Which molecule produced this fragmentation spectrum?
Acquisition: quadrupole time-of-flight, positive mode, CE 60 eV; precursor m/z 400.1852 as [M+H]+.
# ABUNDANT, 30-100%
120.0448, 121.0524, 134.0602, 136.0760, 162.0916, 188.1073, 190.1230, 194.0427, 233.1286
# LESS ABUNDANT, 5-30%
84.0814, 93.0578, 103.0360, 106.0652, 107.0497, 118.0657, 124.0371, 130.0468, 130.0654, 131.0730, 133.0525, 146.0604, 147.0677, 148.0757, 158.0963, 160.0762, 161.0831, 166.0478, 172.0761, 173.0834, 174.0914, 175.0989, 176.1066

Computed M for [M+H]+: 400.1852 - 1.0073 = 399.1779
formula_candidates=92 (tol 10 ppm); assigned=C19H24F3N3O3; error=+2.4 ppm; rdbe=8
Interpretation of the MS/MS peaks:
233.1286 C13H17N2O2+, loss of C6H8F3NO
194.0427 C7H7F3NO2+, loss of C12H18N2O
190.1230 C12H16NO+, loss of C7H9F3N2O2
188.1073 C12H14NO+, loss of C7H11F3N2O2
136.0760 C8H10NO+, loss of C11H15F3N2O2
121.0524 C7H7NO+, loss of C12H18F3N2O2
120.0448 C7H6NO+, loss of C12H19F3N2O2
The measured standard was N-{[1-(2-methoxyphenyl)pyrrolidin-3-yl]methyl}-2-oxo-6-(trifluoromethyl)piperidine-3-carboxamide (C19H24F3N3O3), SMILES COc1ccccc1N1CCC(CNC(=O)C2CCC(C(F)(F)F)NC2=O)C1.
